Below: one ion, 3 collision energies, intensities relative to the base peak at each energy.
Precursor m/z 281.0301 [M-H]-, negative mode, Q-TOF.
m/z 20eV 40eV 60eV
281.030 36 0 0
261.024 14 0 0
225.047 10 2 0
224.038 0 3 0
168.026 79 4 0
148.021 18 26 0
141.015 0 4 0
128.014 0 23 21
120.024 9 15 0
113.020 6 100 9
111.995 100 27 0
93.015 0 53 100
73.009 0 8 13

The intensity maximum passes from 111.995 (C5H3ClN-) at low energy to 93.015 (C6H2F-) at high energy.
fragments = 261.024 C13H7ClFN2O-, 225.047 C13H6FN2O-, 168.026 C8H4F2NO-, 148.021 C8H3FNO-, 128.014 C8H2NO-, 113.020 C6H3F2-, 111.995 C5H3ClN-, 93.015 C6H2F-
formula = C13H9ClF2N2O
name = 3-chloro-N-[(2,4-difluorophenyl)methyl]pyridine-4-carboxamide
smiles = O=C(NCc1ccc(F)cc1F)c1ccncc1Cl
